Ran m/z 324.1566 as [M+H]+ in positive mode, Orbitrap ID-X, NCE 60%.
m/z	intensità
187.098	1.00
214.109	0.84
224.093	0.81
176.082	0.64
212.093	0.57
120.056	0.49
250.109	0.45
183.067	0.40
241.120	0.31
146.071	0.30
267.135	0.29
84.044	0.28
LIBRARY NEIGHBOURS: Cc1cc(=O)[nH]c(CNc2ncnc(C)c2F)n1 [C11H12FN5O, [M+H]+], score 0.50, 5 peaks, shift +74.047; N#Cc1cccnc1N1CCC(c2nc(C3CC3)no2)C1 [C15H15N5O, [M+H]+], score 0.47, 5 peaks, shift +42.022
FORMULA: C16H17N7O
PRECURSOR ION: C16H18N7O+
FRAGMENTS: 250.109 C14H12N5+, 241.120 C12H13N6+, 224.093 C12H10N5+, 146.071 C8H8N3+, 120.056 C6H6N3+
SMILES: O=C1NCCC1n1cc(Nc2nccn3nc(C4CC4)cc23)cn1
